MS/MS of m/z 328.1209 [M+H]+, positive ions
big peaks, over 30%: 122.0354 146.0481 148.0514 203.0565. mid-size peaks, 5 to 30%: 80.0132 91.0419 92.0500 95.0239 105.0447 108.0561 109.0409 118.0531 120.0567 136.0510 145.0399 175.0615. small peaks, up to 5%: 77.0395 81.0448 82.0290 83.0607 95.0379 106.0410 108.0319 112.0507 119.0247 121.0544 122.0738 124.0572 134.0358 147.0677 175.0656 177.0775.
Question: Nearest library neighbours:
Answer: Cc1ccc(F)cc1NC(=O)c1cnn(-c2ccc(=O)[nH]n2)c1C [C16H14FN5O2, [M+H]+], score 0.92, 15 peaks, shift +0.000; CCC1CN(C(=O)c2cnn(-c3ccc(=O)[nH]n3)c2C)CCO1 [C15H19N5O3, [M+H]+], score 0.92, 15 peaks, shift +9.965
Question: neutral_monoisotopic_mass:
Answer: 327.1132
Question: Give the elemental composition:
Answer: C16H14FN5O2
Question: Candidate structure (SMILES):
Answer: Cc1ccc(F)c(NC(=O)c2cnn(-c3ccc(=O)[nH]n3)c2C)c1
Question: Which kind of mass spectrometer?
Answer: Bruker timsTOF Pro 2
Question: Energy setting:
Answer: 60 eV
Question: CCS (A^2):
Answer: 180.2
